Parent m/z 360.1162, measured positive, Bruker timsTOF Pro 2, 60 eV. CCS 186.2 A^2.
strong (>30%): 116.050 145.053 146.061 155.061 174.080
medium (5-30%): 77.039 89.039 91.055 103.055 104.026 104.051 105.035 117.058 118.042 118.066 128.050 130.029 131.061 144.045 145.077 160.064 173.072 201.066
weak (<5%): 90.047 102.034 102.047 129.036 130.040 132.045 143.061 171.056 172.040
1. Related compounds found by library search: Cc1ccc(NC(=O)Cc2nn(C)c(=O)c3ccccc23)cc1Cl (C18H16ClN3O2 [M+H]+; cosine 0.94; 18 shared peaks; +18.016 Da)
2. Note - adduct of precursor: [M+H]+
3. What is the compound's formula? C18H15F2N3O3
4. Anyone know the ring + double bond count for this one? 12
5. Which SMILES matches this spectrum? COc1c(F)cc(NC(=O)Cc2nn(C)c(=O)c3ccccc23)cc1F
